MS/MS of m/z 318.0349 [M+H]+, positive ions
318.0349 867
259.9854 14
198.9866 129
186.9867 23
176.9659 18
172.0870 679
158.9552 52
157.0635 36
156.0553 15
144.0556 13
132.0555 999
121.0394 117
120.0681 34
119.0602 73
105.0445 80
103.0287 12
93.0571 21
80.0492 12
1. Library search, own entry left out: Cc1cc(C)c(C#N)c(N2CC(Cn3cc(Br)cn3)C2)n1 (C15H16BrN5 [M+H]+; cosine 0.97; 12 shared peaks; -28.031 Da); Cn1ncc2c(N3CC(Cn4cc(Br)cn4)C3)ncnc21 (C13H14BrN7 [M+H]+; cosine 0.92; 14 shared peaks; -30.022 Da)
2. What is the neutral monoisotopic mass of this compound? 317.0276
3. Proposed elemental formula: C13H12BrN5
4. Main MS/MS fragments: 198.9866 C7H8BrN2+, 172.0870 C10H10N3+, 132.0555 C7H6N3+
5. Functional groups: nitrile, pyridine, pyrazole, aryl bromide
6. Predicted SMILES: N#Cc1ccc(N2CC(Cn3cc(Br)cn3)C2)nc1
7. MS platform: Orbitrap ID-X
8. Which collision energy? NCE 20/45/60 merged
